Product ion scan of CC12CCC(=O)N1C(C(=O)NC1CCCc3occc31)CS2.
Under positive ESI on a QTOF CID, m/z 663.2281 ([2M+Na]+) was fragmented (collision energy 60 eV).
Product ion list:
above 30% of base peak: 343.1085
5-30%: 223.0500; 223.0574
below 5%: 121.0649; 121.0757
Ion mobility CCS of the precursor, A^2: 256.2
